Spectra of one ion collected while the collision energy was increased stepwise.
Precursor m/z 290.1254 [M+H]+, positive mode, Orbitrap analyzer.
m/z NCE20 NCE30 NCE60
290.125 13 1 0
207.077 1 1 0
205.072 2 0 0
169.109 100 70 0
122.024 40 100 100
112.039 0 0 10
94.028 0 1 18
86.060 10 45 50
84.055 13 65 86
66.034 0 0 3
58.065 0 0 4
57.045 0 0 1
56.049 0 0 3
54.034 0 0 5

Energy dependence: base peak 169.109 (C7H13N4O+) at low CE -> 122.024 (C6H4NO2+) at high CE.
1. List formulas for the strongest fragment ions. 169.109 C7H13N4O+, 122.024 C6H4NO2+, 112.039 C5H6NO2+, 94.028 C5H4NO+, 86.060 C4H8NO+, 84.055 C3H6N3+
2. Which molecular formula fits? C13H15N5O3
3. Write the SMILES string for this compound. Cn1ncnc1C1COCCN1C(=O)c1ccc(=O)[nH]c1
